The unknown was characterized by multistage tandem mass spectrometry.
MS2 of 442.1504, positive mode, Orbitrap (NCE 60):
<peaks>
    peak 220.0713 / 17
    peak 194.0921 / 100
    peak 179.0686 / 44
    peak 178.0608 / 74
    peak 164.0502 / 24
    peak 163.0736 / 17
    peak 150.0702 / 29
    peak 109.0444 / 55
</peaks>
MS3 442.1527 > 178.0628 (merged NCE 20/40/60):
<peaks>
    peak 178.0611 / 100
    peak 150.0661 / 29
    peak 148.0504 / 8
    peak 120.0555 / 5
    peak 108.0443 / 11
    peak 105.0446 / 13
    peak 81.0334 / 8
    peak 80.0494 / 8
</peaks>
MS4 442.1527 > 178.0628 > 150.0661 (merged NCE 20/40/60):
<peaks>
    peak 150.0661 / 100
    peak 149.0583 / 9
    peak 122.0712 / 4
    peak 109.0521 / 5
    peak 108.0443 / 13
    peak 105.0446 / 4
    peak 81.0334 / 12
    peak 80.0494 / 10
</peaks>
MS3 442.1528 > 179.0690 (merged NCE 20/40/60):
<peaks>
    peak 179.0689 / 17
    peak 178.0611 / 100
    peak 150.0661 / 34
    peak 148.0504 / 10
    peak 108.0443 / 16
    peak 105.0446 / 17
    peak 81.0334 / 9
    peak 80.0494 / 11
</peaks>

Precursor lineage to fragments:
C21H21FN5O5+ -(C13H12FN2O3)-> C8H9N3O2+
adduct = [M+H]+
formula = C21H20FN5O5
smiles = COc1cc2nc(NC(=O)CN3C(=O)NC(C)(c4ccc(F)cc4)C3=O)[nH]c2cc1OC
